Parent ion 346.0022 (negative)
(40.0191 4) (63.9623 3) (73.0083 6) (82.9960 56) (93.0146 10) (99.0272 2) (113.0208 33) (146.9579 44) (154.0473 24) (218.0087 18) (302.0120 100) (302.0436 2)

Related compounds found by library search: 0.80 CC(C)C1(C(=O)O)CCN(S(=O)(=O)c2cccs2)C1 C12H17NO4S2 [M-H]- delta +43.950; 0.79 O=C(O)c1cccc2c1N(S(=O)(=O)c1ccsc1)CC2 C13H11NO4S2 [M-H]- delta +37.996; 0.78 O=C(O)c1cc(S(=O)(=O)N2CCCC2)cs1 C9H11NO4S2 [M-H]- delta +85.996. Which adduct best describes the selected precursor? [M-H]-. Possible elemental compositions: C13H11F2NO4S2 (-0.8 ppm), C9H8ClFN7O3P (-1.2 ppm), C15H9NO7S (-1.4 ppm); 57 CHNOPSFCl formulas within 5 ppm. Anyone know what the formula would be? C13H11F2NO4S2. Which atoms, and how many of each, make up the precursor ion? C13H10F2NO4S2-. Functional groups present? carboxylic acid; sulfonamide; benzene ring; thiophene; aryl fluoride. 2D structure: CC(NS(=O)(=O)c1ccsc1C(=O)O)c1ccc(F)c(F)c1. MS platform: Orbitrap ID-X, MSn scans merged into one pseudo-MS2. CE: stepped or merged NCE 15/20/40/60.
